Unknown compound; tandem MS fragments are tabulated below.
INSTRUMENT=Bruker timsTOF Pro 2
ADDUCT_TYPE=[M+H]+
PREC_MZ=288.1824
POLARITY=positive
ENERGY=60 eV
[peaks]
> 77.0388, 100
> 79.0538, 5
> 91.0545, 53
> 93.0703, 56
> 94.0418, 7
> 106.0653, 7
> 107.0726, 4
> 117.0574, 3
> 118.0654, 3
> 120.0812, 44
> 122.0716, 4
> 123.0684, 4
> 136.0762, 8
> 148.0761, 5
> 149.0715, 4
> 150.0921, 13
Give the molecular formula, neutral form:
C15H21N5O
Common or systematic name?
N-[(4-methoxy-3,5-dimethylpyridin-2-yl)methyl]-5H,6H,7H,8H-[1,2,4]triazolo[1,5-a]pyridin-6-amine
Putative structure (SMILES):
Cc1cnc(CNC2CCc3ncnn3C2)c(C)c1OC
